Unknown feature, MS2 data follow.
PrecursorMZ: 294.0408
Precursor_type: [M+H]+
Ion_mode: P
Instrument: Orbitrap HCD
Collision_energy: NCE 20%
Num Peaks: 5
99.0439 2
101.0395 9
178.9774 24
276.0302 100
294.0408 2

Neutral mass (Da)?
293.0333
State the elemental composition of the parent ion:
C11H11F3NO3S+
Which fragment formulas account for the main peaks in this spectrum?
276.0302 C11H9F3NO2S+; 178.9774 C6H2F3OS+
Mass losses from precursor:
H2O (water) to 276.0302
Based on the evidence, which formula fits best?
C11H10F3NO3S
What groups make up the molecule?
carboxylic acid; amide; thiophene; trifluoromethyl
What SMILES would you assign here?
O=C(NCC1(C(=O)O)CC1)c1cscc1C(F)(F)F
Any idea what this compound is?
1-({[4-(trifluoromethyl)thiophen-3-yl]formamido}methyl)cyclopropane-1-carboxylic acid
